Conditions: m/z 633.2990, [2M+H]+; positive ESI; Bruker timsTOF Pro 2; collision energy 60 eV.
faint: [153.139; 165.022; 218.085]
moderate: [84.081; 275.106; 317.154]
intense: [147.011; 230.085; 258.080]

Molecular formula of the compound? C14H24N2O4S. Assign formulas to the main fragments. 258.080 C11H16NO4S+, 230.085 C10H16NO3S+, 147.011 C5H7O3S+, 84.081 C5H10N+. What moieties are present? amide, lactam, sulfone, piperazine. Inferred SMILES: CC(C)N1C(=O)CN(C(=O)C2(S(C)(=O)=O)CC2)CC1(C)C.
